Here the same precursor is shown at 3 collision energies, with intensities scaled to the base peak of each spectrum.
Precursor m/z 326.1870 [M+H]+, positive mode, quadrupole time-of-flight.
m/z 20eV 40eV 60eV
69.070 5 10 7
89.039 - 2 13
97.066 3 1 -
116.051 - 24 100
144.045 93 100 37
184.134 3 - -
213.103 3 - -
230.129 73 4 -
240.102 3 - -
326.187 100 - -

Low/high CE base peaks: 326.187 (C19H24N3O2+) / 116.051 (C8H6N+).
Question: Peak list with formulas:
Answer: 230.129 C13H16N3O+, 144.045 C9H6NO+, 116.051 C8H6N+
Question: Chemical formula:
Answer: C19H23N3O2
Question: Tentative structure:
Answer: C1CCCC1C(=O)N1CCC(NC(=O)c2cccc3cc[nH]c23)C1
Question: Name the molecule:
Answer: N-(1-cyclopentanecarbonylpyrrolidin-3-yl)-1H-indole-7-carboxamide
